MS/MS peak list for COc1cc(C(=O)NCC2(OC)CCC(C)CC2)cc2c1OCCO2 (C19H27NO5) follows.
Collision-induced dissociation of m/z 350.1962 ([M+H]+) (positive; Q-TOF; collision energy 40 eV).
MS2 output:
Mass | Relative intensity
109.102 | 5
137.024 | 2
165.055 | 11
167.071 | 11
193.050 | 100
